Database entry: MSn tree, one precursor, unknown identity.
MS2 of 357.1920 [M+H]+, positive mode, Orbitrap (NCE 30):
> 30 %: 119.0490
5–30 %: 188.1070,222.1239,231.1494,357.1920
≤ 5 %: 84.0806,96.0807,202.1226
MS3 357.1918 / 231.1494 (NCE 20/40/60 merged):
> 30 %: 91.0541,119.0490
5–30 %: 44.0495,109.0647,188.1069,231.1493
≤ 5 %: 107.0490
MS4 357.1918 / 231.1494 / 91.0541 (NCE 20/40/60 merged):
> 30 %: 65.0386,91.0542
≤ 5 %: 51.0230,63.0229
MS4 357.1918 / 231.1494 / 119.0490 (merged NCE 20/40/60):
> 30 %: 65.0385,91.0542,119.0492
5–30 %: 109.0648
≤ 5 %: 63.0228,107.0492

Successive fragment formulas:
C19H25N4O3+, minus C5H6N2O2 gives C14H19N2O+, minus C7H12N2O gives C7H7+
C19H25N4O3+, minus C5H6N2O2 gives C14H19N2O+, minus C6H12N2 gives C8H7O+
Question: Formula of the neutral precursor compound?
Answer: C19H24N4O3
Question: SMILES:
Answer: Cc1cc(NC(=O)CN2CCC(NC(=O)c3ccccc3C)CC2)no1
